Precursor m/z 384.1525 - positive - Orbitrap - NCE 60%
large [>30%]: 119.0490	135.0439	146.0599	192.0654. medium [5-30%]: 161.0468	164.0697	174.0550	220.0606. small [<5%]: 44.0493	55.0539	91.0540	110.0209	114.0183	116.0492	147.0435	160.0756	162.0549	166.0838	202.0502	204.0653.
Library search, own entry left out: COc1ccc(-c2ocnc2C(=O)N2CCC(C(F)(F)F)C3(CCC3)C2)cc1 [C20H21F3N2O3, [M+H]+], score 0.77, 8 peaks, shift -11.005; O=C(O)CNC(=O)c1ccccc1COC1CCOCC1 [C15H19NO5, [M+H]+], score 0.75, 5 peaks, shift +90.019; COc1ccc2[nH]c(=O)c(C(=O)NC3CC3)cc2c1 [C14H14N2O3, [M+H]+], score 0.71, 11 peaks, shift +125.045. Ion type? [M+H]+. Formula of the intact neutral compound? C18H20F3N3O3. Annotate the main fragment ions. 202.0502 C11H8NO3+, 174.0550 C10H8NO2+, 166.0838 C7H11F3N+, 162.0549 C9H8NO2+, 161.0468 C9H7NO2+, 146.0599 C9H8NO+, 116.0492 C8H6N+, 91.0540 C7H7+. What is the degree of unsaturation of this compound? 9. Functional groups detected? amide, methoxy, tertiary amine, benzene ring, pyrrolidine, trifluoromethyl. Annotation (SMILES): COc1ccc(-c2ocnc2C(=O)NCC2CCN(CC(F)(F)F)C2)cc1.
